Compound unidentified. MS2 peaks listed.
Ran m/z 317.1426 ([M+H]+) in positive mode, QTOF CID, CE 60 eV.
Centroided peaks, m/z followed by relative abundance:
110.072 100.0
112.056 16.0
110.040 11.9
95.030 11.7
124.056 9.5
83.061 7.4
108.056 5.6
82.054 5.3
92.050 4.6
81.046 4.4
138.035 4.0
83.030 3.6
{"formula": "C16H17FN4O2", "rdbe": "10", "smiles": "c1cc(F)cc(NC(=O)C2CCC(=O)N(c3cnn(C)c3)C2)c1"}
